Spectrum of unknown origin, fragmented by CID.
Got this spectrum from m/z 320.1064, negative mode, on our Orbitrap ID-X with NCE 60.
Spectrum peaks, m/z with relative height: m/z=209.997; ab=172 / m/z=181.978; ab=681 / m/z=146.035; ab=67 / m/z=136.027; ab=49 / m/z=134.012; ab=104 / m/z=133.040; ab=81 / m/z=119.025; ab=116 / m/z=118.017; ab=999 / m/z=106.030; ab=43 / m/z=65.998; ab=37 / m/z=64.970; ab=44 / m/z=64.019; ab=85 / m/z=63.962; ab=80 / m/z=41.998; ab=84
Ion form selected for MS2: [M-H]-
Elemental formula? C15H19N3O3S
Top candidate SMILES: C1CCC=C(CCNS(=O)(=O)c2cnc3onc(C)c3c2)C1
